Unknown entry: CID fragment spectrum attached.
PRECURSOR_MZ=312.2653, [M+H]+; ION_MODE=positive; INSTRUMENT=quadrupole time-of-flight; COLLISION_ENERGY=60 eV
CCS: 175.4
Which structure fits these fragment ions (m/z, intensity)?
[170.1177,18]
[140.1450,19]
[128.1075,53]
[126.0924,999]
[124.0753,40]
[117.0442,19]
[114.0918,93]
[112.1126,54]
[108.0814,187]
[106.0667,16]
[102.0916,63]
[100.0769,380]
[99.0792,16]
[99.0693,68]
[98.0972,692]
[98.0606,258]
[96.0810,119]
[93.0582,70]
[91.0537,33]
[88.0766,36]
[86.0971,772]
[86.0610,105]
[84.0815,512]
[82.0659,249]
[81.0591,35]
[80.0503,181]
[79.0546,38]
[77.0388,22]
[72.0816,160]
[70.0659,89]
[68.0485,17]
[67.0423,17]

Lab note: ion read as [M+H]+, so M = 312.2653 - 1.0073 = 311.2580 Da.
10 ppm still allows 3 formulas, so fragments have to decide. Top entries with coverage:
C17H33N3O2 +2.4 ppm, 97%
C10H30FN9O +7.4 ppm, 22%
C12H31F2N7 -9.2 ppm, 19%
On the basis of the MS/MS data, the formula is C17H33N3O2 (+2.4 ppm; 3 rings and double bonds).
My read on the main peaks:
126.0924 C7H12NO+, loss of C10H22N2O
100.0769 C5H10NO+, loss of C12H24N2O; methylene-morpholinium
98.0972 C6H12N+, loss of C11H22N2O2
98.0606 C5H8NO+, loss of C12H26N2O
86.0971 C5H12N+, loss of C12H22N2O2
84.0815 C5H10N+, loss of C12H24N2O2
82.0659 C5H8N+, loss of C12H26N2O2
Fragments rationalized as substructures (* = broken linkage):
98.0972 *N(*)C1CCCCC1
98.0606 *CC1CN(*)CCO1
86.0971 *CC(*)CN(C)C
84.0815 *CC(*)CN(C)C
With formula C17H33N3O2, the structure that explains the spectrum is CC(C(=O)N(C)C1CCCCC1)N1CCOC(CN(C)C)C1.
